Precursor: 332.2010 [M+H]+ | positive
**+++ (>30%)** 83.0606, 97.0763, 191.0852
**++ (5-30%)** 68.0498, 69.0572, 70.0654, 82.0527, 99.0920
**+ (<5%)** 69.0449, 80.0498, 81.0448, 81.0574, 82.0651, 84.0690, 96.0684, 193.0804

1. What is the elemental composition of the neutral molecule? C15H29N3O3S
2. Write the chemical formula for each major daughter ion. 191.0852 C7H15N2O2S+, 99.0920 C5H11N2+, 97.0763 C5H9N2+, 83.0606 C4H7N2+, 70.0654 C4H8N+
3. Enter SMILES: C1CCCCCC1NC(=O)CN1CCN(S(=O)(=O)CC)CC1
4. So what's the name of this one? N-cycloheptyl-2-[4-(ethanesulfonyl)piperazin-1-yl]acetamide
5. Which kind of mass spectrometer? Bruker timsTOF Pro 2
6. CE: 60 eV
7. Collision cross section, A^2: 188.5
